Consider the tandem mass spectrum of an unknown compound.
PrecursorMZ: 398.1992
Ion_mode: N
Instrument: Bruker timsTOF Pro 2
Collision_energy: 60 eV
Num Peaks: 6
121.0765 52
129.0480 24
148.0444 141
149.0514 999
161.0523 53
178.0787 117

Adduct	[M-H]-
Fragments	178.0787 C9H9FN3-; 149.0514 C8H6FN2-; 148.0444 C8H5FN2-
Formula	C21H26FN5O2
Rdbe	11
Smiles	C(Cc1nc2cc(F)ccc2[nH]1)NC(=O)C1CCCOC1c1ccnn1C(C)C
